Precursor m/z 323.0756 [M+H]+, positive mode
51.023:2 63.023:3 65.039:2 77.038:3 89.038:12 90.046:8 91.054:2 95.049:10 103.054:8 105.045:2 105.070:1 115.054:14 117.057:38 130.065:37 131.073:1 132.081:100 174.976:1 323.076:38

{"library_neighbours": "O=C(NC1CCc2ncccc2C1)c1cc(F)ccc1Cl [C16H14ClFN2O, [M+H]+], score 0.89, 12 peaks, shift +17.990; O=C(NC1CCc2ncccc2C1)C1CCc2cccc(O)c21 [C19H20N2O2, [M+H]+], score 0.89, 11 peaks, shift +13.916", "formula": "C16H13ClF2N2O", "fragments": "132.081 C9H10N+; 130.065 C9H8N+; 117.057 C8H7N+; 115.054 C9H7+; 89.038 C7H5+", "smiles": "c1(C(=O)NC2CCc3ncccc3C2)cc(F)c(Cl)cc1F", "instrument": "Orbitrap ID-X, MSn scans merged into one pseudo-MS2", "collision_energy": "stepped or merged NCE 20/40/45/60"}
